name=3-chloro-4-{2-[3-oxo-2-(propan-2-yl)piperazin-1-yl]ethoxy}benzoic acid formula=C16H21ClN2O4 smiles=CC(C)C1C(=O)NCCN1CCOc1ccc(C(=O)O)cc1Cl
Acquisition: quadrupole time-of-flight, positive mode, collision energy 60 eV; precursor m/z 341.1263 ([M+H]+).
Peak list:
1) mass=70.0655 i=27 id=C4H8N+
2) mass=79.0541 i=21 id=C6H7+
3) mass=82.0652 i=87 id=C5H8N+
4) mass=84.0808 i=100 id=C5H10N+
5) mass=91.0548 i=37
6) mass=96.0806 i=15 id=C6H10N+
7) mass=98.0970 i=27 id=C6H12N+
8) mass=110.0970 i=62 id=C7H12N+
9) mass=120.0569 i=11
10) mass=125.0150 i=12 id=C7H6Cl+
11) mass=126.0915 i=11 id=C7H12NO+
12) mass=171.0216 i=15 id=C8H8ClO2+
CCS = 179.7
